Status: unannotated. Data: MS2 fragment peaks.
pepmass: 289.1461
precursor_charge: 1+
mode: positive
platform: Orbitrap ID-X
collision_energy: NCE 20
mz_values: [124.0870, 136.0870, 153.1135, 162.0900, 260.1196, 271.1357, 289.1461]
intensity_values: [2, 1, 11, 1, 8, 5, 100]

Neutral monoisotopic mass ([M+H]+): 289.1461 - 1.0073 = 288.1388 Da
Elemental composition C15H17FN4O (+0.6 ppm, RDBE 9), picked from 9 formulas within 5 ppm.
How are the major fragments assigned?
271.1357 C15H16FN4+, loss of water (H2O)
260.1196 C14H15FN3O+, loss of CH3N
153.1135 C7H13N4+, loss of C8H5FO
Cleavage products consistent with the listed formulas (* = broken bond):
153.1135 *Nc1cn[nH]c1C1CCNC1
The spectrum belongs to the C15H17FN4O compound O=C(Cc1cccc(F)c1)Nc1cn[nH]c1C1CCNC1.
